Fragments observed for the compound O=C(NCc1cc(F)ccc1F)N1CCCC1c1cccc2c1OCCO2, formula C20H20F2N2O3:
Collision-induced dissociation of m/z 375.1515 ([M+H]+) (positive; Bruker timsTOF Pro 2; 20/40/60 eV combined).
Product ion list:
```text
(70.0659,30) = C4H8N+
(117.0706,12)
(127.0382,14)
(174.0685,20)
(189.0918,100)
(206.1181,31) = C12H16NO2+
(239.0996,37) = C12H13F2N2O+
(375.1514,73) = C20H21F2N2O3+
```
Ion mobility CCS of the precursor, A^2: 183.6
